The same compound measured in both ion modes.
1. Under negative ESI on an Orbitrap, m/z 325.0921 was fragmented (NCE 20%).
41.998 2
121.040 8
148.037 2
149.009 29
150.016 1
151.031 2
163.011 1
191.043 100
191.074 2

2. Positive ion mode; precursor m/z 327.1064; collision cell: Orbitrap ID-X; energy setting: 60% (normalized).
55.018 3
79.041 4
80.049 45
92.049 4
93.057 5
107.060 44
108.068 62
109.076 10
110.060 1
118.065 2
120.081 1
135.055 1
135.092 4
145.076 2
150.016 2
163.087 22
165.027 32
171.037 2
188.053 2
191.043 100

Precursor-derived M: 326.0994 from 325.0921 as [M-H]-; 326.0991 from 327.1064 as [M+H]+.
Formula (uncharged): C14H13F3N4O2
Annotated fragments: from the [M+H]+ precursor, 191.043 C7H6F3N2O+, 165.027 C5H4F3N2O+, 108.068 C6H8N2+, 107.060 C6H7N2+, 80.049 C5H6N+
Structure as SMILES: C(C)(C(=O)NCc1ccncc1)n1nc(C(F)(F)F)ccc1=O
